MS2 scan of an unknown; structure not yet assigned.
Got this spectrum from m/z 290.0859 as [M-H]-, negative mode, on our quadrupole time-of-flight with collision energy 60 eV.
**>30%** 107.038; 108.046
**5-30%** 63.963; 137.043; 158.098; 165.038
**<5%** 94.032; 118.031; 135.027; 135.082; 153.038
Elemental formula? C15H17NO3S. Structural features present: phenol, aniline nitrogen, sulfonamide, benzene ring. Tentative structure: Cc1cc(C)c(S(=O)(=O)Nc2cccc(O)c2)cc1C. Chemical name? N-(3-hydroxyphenyl)-2,4,5-trimethylbenzene-1-sulfonamide.
